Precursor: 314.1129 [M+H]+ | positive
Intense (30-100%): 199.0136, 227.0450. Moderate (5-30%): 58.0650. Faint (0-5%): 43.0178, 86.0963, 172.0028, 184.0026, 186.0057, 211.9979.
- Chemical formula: C14H17F2N3OS
- In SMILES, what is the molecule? CC(=O)N(CCCN(C)C)c1nc2c(F)cc(F)cc2s1
- Instrument: Orbitrap ID-X
- Collision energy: NCE 60%
